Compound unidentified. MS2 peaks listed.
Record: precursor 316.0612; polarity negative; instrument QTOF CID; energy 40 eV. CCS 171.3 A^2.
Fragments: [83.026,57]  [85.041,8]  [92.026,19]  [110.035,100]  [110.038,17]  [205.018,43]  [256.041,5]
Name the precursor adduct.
[M-H]-
Composition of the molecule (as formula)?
C14H12ClN5O2
Any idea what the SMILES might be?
Cc1nc(C(NC(=O)c2cc[nH]n2)c2ccc(Cl)cc2)no1
